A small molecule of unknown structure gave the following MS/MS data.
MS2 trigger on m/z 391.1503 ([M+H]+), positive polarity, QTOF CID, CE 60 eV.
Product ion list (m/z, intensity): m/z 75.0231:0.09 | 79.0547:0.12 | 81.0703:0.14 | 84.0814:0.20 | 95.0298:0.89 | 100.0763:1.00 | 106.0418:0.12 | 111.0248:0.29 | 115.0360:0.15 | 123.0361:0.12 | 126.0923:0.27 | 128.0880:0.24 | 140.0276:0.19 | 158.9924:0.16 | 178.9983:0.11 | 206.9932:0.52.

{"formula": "C17H24F2N2O4S", "name": "4-({1-[2-(difluoromethoxy)benzenesulfonyl]piperidin-2-yl}methyl)morpholine", "smiles": "O=S(=O)(c1ccccc1OC(F)F)N1CCCCC1CN1CCOCC1"}
